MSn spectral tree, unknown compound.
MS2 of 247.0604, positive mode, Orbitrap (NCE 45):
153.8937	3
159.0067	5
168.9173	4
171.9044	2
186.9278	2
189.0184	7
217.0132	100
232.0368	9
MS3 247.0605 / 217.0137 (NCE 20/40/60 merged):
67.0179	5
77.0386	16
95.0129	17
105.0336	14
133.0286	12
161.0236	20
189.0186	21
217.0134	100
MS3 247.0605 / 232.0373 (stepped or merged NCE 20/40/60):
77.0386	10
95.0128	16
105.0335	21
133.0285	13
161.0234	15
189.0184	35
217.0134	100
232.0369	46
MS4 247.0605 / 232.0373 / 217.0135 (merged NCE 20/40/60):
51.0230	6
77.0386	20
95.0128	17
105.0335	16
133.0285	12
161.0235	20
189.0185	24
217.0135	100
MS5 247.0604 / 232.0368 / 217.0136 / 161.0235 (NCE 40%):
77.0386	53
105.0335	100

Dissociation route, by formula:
C13H11O5+, minus C2H6 gives C11H5O5+
C13H11O5+, minus CH3 gives C12H8O5+, minus CH3 gives C11H5O5+, minus C2O2 gives C9H5O3+
Adduct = [M+H]+
Formula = C13H10O5
Smiles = COc1c2ccoc2c(OC)c2oc(=O)ccc12
Name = Isopimpinellin
Reported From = Apium graveolens, Toddalia asiatica, Ruta graveolens, Cnidium monnieri, among others
